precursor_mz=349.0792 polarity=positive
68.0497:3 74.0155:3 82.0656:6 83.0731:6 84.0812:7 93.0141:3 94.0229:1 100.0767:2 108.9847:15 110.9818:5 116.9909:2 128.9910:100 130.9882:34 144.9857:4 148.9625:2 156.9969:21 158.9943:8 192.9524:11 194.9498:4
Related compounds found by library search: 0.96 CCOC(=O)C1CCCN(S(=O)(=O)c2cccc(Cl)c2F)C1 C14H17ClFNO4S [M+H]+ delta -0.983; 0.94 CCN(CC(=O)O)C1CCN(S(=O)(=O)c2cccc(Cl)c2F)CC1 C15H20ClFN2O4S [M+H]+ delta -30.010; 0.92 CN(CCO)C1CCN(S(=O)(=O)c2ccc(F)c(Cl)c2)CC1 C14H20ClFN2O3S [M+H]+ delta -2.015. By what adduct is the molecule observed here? [M+H]+. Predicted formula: C14H18ClFN2O3S. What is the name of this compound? 1-(3-chloro-2-fluorobenzenesulfonyl)-N,N-dimethylpiperidine-3-carboxamide. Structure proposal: CN(C)C(=O)C1CCCN(S(=O)(=O)c2cccc(Cl)c2F)C1. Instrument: Bruker timsTOF Pro 2. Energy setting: 60 eV. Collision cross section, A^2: 173.3.
